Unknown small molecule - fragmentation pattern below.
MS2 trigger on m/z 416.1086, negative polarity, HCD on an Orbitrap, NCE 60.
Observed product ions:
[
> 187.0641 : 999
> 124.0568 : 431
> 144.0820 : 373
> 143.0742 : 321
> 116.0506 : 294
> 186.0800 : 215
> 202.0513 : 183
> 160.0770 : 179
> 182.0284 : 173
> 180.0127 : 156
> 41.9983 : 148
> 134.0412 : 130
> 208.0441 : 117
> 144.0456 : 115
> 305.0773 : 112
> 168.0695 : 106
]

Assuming [M-H]-, what neutral mass results? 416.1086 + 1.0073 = 417.1159 Da.
Mass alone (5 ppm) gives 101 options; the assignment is C20H20FN3O4S, error +0.1 ppm, RDBE 12.
Here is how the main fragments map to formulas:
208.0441 C10H10NO2S-, loss of C10H9FN2O2
144.0820 C10H10N-, loss of C10H9FN2O4S
143.0742 C10H9N-, loss of C10H10FN2O4S
124.0568 C7H7FN-, loss of C13H12N2O4S
41.9983 CNO-, loss of C19H19FN2O3S; cyanate
Structure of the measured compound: N-(4-{3-[(4-FLUORO-2-METHYLPHENYL)SULFAMOYL]-4-METHYLPHENYL}-3-METHYL-1,2-OXAZOL-5-YL)ACETAMIDE, C20H20FN3O4S, CC(=O)Nc1onc(C)c1-c1ccc(C)c(S(=O)(=O)Nc2ccc(F)cc2C)c1.
